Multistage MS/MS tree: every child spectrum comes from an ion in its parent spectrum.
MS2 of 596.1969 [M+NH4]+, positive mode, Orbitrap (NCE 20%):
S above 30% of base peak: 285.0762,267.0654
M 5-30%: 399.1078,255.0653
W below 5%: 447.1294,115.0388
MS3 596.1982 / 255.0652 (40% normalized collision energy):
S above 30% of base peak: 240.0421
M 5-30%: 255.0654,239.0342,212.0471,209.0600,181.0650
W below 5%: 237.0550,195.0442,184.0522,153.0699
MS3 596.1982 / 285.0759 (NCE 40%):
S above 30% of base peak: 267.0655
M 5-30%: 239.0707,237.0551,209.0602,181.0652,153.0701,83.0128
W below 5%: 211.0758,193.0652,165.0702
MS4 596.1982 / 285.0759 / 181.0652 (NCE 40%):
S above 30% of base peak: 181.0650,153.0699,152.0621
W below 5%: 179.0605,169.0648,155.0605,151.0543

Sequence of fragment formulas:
C27H34NO14+, minus C12H23NO10 gives C15H11O4+
C27H34NO14+, minus C11H21NO9 gives C16H13O5+
Formula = C27H30O14
Smiles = COc1c(CO)c(OC2OC(COC3OCC(O)C(O)C3O)C(O)C(O)C2O)cc2c1C(=O)c1ccccc1C2=O
Name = damnacanthol-3-O-beta-primeveroside
Main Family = Rubiaceae
